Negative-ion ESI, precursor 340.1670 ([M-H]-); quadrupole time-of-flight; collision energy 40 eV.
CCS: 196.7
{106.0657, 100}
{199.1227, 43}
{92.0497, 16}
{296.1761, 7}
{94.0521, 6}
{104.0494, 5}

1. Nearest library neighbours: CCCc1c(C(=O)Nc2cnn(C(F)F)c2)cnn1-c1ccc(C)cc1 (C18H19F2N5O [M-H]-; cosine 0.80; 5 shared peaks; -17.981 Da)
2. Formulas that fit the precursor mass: C19H23N3O3 (+1.0 ppm), C16H24FN3O4 (-2.4 ppm), C9H24FN9O2S (-4.4 ppm), C12H28FN5OS2 (+6.9 ppm), C14H21F2N7O (-9.6 ppm); 42 CHNOPSFCl formulas within 10 ppm
3. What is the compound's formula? C19H23N3O3
4. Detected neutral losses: CO2 (carbon dioxide) to 296.1761
5. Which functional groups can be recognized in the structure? carboxylic acid, amide, benzene ring, pyrrolidine, pyrazole
6. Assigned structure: C1CC(C(=O)O)CN1C(=O)c1cnn(-c2ccc(C)cc2)c1C(C)C
